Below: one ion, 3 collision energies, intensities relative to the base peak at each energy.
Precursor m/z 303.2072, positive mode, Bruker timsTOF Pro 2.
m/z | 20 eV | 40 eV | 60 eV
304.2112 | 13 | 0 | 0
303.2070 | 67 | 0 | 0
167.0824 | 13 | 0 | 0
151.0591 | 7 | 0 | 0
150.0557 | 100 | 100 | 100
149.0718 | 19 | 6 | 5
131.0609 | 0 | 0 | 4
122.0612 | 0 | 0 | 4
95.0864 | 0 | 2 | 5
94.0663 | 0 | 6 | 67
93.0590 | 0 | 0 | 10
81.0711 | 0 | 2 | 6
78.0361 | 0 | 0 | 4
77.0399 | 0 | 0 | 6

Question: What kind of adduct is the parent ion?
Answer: [M+H]+
Question: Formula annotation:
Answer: C18H26N2O2
Question: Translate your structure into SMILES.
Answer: Cc1cc(C)c(C(=O)NC2CCC3CCCCC3C2)c(=O)[nH]1
